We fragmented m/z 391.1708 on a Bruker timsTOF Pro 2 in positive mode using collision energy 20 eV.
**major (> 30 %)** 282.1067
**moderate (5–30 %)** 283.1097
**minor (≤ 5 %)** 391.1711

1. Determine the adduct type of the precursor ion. [M+H]+
2. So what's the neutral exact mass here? 390.1627
3. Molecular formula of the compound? C21H22N6S
4. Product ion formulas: 282.1067 C16H16N3S+
5. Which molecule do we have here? N-[2-(3-cyclopropyl-4H-1,2,4-triazol-4-yl)ethyl]-5-(3,4-dimethylphenyl)thieno[2,3-d]pyrimidin-4-amine
6. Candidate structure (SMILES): Cc1ccc(-c2csc3ncnc(NCCn4cnnc4C4CC4)c23)cc1C
